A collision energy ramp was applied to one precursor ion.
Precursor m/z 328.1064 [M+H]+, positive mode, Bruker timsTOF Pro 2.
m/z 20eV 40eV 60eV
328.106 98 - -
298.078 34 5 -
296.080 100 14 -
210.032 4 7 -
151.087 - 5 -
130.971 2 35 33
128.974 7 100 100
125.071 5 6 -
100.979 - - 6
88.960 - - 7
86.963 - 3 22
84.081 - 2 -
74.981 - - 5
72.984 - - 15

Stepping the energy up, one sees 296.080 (C13H15ClN3O3+) lose its lead to 128.974 (C5H2ClO2+).
Question: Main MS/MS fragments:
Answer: 296.080 C13H15ClN3O3+, 128.974 C5H2ClO2+, 72.984 C3H2Cl+
Question: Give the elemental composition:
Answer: C14H18ClN3O4
Question: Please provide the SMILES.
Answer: COCCN1C(=O)NC2CN(C(=O)c3ccoc3Cl)CCC21
Question: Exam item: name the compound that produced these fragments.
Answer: (3aR,7aS)-5-(2-chlorofuran-3-carbonyl)-1-(2-methoxyethyl)-octahydro-1H-imidazo[4,5-c]pyridin-2-one
